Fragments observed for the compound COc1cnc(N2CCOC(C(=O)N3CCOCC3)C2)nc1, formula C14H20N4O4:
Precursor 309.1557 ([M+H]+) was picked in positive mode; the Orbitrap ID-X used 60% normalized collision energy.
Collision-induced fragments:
s, over 30%:
138.0662 [C6H8N3O+] 166.0975 [C8H12N3O+] 194.0924 [C9H12N3O2+]
m, 5 to 30%:
135.0427 [C6H5N3O+] 150.0662 [C7H8N3O+] 152.0817 [C7H10N3O+] 176.0820 [C9H10N3O+]
w, up to 5%:
68.0494 [C4H6N+] 125.0583 [C5H7N3O+] 126.0661 [C5H8N3O+] 127.0501 [C5H7N2O2+] 137.0582 [C6H7N3O+] 161.0583 [C8H7N3O+] 166.0617 [C7H8N3O2+] 179.0690 [C8H9N3O2+]
